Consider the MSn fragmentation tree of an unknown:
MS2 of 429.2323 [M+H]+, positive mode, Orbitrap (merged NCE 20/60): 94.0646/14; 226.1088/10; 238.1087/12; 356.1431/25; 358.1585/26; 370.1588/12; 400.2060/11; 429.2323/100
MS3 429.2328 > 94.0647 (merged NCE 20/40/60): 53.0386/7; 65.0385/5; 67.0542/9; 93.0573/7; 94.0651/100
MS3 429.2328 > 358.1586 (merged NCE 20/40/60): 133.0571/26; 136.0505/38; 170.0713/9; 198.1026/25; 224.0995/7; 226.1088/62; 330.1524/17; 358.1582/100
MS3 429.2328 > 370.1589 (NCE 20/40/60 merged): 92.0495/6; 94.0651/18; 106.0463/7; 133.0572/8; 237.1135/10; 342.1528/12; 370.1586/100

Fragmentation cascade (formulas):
C21H27F2N8+ -(C4H9N)-> C17H18F2N7+
C21H27F2N8+ -(C3H9N)-> C18H18F2N7+
Give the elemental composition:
C21H26F2N8
Resolved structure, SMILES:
FC1(F)CCN(c2nc(Nc3cc4c(cn3)cnn4C(C)C)cc(C3CCNC3)n2)C1
